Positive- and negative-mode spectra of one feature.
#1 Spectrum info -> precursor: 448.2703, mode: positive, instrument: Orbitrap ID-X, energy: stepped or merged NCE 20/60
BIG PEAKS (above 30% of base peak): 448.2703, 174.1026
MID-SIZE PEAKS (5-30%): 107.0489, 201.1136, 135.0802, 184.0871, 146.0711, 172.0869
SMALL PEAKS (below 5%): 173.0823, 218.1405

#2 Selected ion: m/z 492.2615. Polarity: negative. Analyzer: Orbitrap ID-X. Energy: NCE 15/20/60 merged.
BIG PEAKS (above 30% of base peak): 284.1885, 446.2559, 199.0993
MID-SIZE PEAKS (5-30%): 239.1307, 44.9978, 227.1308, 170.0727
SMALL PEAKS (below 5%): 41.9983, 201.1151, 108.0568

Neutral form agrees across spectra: 447.2630 from 448.2703 as [M+H]+; 447.2633 from 492.2615 as [M+HCOO]-.
1. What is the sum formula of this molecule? C26H33N5O2
2. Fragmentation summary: from the [M+HCOO]- precursor, 446.2559 C26H32N5O2-, 284.1885 C16H22N5-, 239.1307 C14H15N4-, 227.1308 C13H15N4-, 199.0993 C11H11N4-
3. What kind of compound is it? Benzenoids > Benzene and substituted derivatives
4. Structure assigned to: 1-[3'-(CYCLOPENTYLAMINO)-1'H-SPIRO[PIPERIDINE-4,2'-PYRIDO[2,3-B]PYRAZIN]-1-YL]-2-(4-ETHOXYPHENYL)ETHAN-1-ONE
5. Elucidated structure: c1cc(OCC)ccc1CC(=O)N1CCC2(CC1)Nc1cccnc1N=C2NC1CCCC1
